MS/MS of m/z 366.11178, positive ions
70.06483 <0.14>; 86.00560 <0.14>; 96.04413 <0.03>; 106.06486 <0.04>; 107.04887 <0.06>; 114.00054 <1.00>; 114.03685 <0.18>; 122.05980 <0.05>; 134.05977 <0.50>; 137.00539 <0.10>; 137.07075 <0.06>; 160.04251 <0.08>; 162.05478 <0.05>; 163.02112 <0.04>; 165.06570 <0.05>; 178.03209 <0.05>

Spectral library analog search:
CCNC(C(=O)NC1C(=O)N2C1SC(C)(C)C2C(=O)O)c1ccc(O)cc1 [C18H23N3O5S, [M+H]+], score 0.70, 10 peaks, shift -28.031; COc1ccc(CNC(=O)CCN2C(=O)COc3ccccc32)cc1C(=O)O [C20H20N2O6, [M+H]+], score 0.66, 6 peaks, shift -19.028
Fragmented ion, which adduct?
[M+H]+
Provide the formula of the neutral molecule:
C16H19N3O5S
Interpreted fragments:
160.04251 C6H10NO2S+; 137.07075 C7H9N2O+; 137.00539 C7H5OS+; 134.05977 C8H8NO+; 114.03685 C5H8NS+; 114.00054 C4H4NOS+; 107.04887 C7H7O+; 70.06483 C4H8N+
NPClassifier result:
Amino acids and Peptides / β-lactams / Penicillins
Candidate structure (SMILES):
CC1(C)SC2C(NC(=O)C(N)c3ccc(O)cc3)C(=O)N2C1C(=O)O
Compound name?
amoxicillin
What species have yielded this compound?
Podophyllum peltatum, Arundo donax
Which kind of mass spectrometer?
Orbitrap ID-X
CE:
60% (normalized)
